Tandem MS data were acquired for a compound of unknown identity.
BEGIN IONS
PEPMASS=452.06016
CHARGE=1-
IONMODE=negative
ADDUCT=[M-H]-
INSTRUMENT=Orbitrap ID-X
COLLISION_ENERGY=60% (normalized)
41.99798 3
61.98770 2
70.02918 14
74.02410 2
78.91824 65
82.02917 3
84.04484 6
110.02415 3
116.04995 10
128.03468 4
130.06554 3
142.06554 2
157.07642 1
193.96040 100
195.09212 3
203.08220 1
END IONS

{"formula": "C22H20BrN3O3", "smiles": "C(CC(=O)NC(Cc1c[nH]c2ccccc12)C(=O)O)n1ccc2ccc(Br)cc21"}
